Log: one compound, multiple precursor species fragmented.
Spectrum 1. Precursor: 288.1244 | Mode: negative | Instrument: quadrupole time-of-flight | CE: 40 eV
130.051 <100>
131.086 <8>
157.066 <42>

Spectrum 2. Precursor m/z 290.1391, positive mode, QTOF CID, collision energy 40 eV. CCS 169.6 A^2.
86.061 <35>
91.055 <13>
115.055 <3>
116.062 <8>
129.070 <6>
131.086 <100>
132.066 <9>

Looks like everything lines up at 289.1317 from 288.1244 as [M-H]-, 289.1318 from 290.1391 as [M+H]+ neutral.
Question: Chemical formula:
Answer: C16H19NO4
Question: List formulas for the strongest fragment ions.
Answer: from the [M-H]- precursor, 157.066 C11H9O-, 131.086 C10H11-, 130.051 C5H8NO3-
Question: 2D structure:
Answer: O=C(O)C1COCCN1C(=O)Cc1ccc2c(c1)CCC2
